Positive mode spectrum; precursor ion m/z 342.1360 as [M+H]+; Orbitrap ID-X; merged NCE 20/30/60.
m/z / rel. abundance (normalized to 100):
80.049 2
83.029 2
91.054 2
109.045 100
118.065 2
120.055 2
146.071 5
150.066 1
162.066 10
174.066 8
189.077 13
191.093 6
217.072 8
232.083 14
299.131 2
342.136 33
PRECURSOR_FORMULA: C17H17FN5O2+
Dominant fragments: 232.083 C10H10N5O2+; 189.077 C9H9N4O+; 109.045 C7H6F+
Which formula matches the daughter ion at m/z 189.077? C9H9N4O+
Single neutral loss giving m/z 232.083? C7H7F
Identify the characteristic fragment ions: 109.045 = fluorobenzyl
Neutral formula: C17H16FN5O2
Elucidated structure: O=C(NCc1ccc(F)cc1)N1CCc2nc3cc[nH]n3c(=O)c2C1
